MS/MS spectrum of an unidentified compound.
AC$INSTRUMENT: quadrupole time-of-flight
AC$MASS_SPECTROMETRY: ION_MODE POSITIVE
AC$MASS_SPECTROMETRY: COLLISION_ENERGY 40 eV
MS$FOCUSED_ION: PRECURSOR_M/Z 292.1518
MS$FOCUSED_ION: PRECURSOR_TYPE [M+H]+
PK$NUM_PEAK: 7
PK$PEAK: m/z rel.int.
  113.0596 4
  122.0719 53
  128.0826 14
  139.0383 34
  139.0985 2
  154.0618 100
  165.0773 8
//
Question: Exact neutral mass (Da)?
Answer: 291.1444
Question: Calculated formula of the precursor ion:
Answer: C12H18N7O2+
Question: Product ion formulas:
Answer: 165.0773 C7H9N4O+, 154.0618 C6H8N3O2+, 128.0826 C5H10N3O+, 122.0719 C6H8N3+
Question: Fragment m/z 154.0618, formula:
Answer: C6H8N3O2+
Question: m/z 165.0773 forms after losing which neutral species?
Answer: C5H9N3O
Question: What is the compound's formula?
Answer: C12H17N7O2
Question: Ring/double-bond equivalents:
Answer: 8
Question: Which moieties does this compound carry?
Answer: methoxy; urea; pyrazole
Question: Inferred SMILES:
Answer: C1CCn2ncnc2C1NC(=O)Nc1cc(OC)nn1C
